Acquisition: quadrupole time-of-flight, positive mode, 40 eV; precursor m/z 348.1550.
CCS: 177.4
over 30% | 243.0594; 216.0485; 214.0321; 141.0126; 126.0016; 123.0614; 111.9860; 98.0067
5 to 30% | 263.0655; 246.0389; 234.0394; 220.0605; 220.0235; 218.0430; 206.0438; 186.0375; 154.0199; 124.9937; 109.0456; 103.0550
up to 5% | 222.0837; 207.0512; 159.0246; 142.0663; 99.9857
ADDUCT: [M+H]+
FORMULA: C18H22FN3OS
NAME: 2-(aminomethyl)-N-cyclopentyl-N-[2-(4-fluorophenyl)ethyl]-1,3-thiazole-4-carboxamide
SMILES: s1cc(C(=O)N(CCc2ccc(F)cc2)C2CCCC2)nc1CN
